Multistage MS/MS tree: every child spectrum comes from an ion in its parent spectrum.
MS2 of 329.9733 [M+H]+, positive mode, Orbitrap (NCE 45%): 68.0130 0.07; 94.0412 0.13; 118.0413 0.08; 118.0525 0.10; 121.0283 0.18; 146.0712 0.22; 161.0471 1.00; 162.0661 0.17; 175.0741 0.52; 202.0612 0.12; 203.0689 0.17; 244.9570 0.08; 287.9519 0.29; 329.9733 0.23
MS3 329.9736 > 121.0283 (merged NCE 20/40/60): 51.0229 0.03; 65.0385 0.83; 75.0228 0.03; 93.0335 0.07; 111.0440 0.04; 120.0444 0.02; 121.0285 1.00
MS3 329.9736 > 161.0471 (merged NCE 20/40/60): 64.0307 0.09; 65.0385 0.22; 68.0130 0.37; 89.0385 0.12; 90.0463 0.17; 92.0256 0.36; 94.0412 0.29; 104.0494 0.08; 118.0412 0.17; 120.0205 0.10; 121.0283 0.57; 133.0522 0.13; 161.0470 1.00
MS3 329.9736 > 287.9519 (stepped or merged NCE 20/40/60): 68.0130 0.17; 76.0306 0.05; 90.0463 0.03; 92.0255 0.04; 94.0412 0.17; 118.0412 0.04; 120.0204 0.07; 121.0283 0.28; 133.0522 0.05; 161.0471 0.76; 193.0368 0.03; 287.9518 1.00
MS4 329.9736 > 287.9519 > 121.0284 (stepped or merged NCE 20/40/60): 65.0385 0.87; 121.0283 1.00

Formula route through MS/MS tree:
C10H9IN3O2+ -(CH2N2)-> C9H7INO2+
Question: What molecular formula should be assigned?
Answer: C10H8IN3O2
Question: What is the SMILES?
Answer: Nc1nc(Oc2ccc(I)cc2)cc(=O)[nH]1
Question: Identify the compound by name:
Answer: 2-amino-6-(4-iodophenoxy)-4-pyrimidinol
